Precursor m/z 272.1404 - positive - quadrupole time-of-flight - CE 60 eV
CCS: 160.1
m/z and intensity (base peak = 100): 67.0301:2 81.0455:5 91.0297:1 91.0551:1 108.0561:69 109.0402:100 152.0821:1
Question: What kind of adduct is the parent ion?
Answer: [M+H]+
Question: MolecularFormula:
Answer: C15H17N3O2
Question: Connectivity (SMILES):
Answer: CC1c2ccccc2OCCN1C(=O)c1ccn(C)n1
